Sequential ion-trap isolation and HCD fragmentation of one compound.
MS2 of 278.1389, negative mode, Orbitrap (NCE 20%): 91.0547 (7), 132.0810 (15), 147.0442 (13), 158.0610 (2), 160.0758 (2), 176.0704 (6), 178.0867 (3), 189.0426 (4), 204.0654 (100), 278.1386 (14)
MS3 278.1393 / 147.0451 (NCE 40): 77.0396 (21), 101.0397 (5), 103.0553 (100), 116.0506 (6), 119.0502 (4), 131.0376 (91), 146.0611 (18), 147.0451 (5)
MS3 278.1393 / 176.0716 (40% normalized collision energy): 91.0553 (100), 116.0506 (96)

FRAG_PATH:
C15H20NO4-, minus C6H13NO2 gives C9H7O2-
C15H20NO4-, minus C5H10O2 gives C10H10NO2-
Name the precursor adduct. [M-H]-
Formula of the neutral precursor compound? C15H21NO4
Assigned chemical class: Organic acids and derivatives > Carboxylic acids and derivatives
State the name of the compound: Boc-N-Me-Phe-OH
Structure, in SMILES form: CN(C(=O)OC(C)(C)C)C(Cc1ccccc1)C(=O)O
